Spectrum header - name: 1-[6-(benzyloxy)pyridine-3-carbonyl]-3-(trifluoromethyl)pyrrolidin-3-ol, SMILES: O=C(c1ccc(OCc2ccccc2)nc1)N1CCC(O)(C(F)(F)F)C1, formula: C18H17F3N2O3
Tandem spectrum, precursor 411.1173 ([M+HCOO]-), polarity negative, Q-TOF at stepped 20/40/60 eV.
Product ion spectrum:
strong (>30%): 121.0165 295.1081
medium (5-30%): 93.0209 204.0535
weak (<5%): 94.0288 176.0232 365.0993
Ion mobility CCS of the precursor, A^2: 197.1
